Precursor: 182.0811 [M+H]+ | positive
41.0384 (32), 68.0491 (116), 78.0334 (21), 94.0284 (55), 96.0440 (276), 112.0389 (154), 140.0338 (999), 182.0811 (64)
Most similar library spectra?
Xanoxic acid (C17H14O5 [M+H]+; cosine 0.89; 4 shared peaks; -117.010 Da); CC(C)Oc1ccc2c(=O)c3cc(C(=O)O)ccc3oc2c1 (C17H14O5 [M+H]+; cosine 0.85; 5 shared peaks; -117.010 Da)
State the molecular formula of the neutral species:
C9H11NO3
Assigned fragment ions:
140.0338 C6H6NO3+; 112.0389 C5H6NO2+; 96.0440 C5H6NO+; 94.0284 C5H4NO+; 68.0491 C4H6N+; 41.0384 C3H5+
Compound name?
5-Isopropoxynicotinic acid
Translate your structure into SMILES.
CC(C)Oc1cncc(C(=O)O)c1
Instrument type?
Orbitrap ID-X
Which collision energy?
stepped or merged NCE 20/30/60
